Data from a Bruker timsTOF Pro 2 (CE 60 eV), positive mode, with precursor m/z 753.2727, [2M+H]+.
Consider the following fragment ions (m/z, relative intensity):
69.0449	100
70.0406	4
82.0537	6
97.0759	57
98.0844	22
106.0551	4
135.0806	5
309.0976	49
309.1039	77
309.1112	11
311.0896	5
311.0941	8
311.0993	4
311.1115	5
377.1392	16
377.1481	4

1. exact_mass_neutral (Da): 376.1318
2. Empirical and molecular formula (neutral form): C16H20N6O3S
3. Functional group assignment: tertiary amine, sulfonamide, pyridine, piperazine, imidazole
4. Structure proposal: CCc1noc2ncc(S(=O)(=O)N3CCN(C)C(c4ncc[nH]4)C3)cc12
